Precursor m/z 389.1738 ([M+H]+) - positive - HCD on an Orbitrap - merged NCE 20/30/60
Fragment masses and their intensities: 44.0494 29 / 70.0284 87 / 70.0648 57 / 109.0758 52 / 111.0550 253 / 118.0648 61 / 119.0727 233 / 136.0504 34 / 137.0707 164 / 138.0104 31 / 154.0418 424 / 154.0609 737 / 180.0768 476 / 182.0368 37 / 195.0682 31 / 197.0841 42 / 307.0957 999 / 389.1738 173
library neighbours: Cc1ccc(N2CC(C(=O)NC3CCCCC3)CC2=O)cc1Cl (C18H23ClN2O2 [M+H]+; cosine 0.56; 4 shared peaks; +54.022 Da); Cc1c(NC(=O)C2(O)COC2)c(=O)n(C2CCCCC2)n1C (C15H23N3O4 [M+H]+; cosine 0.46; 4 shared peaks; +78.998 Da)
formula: C20H25ClN4O2
fragments: 307.0957 C14H16ClN4O2+, 180.0768 C8H10N3O2+, 154.0609 C6H8N3O2+, 154.0418 C8H9ClN+, 111.0550 C5H7N2O+
rdbe: 10
smiles: O=c1cc(N2CCN(c3cccc(Cl)c3)CC2)[nH]c(=O)n1C1CCCCC1
